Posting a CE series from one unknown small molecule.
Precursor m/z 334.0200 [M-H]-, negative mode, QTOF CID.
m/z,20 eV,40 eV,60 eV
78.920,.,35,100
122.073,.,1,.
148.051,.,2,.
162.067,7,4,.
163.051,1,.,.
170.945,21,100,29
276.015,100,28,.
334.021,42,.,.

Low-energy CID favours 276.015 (C12H11BrN3-), whereas high-energy CID favours 78.920 (Br-).
1. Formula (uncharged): C14H14BrN3O2
2. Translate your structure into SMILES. O=C(COc1ccc(Br)cc1)Nc1cc(C2CC2)n[nH]1
